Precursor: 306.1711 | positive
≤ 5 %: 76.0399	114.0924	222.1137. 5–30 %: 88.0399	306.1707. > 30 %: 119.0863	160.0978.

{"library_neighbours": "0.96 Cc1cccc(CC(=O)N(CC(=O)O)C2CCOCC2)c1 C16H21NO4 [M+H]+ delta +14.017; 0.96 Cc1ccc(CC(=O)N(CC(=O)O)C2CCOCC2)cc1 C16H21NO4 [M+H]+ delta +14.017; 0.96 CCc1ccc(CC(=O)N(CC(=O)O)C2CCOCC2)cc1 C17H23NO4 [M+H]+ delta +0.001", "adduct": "[M+H]+", "candidate_formulas": "C17H23NO4 (+3.7 ppm), C7H22ClF2N9 (-5.4 ppm), C13H25FN3O2P (-9.9 ppm); 19 CHNOPSFCl formulas within 10 ppm", "formula": "C17H23NO4", "smiles": "Cc1ccc(C)c(CC(=O)N(CC(=O)O)C2CCOCC2)c1", "name": "2-[2-(2,5-dimethylphenyl)-N-(oxan-4-yl)acetamido]acetic acid", "instrument": "Bruker timsTOF Pro 2", "collision_energy": "20 eV", "ccs": "173.8"}
